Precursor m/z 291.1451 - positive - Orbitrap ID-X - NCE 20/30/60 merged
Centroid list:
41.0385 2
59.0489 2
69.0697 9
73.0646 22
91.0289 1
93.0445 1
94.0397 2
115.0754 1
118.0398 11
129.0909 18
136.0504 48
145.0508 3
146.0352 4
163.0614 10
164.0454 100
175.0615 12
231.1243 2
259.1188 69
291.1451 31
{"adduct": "[M+H]+", "formula": "C14H18N4O3", "smiles": "COC(=O)C(C)(C)CCNC(=O)c1ccnc2nc[nH]c12"}
